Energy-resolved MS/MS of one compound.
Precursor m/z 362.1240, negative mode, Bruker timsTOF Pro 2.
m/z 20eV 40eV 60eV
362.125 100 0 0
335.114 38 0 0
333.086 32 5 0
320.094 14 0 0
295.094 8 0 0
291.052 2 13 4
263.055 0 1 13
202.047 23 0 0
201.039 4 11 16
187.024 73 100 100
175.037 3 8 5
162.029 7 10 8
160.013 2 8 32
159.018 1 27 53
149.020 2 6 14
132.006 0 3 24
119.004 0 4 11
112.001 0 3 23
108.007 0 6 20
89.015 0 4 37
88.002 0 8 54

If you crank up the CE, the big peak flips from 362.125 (C17H15F3N5O-) to 187.024 (C6H2F3N4-).
1. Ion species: [M-H]-
2. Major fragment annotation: 335.114 C16H14F3N4O-, 333.086 C15H10F3N5O-, 201.039 C7H4F3N4-, 187.024 C6H2F3N4-
3. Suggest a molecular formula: C17H16F3N5O
4. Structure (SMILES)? CCOc1cccc(C2CC2Nc2ccc3nnc(C(F)(F)F)n3n2)c1
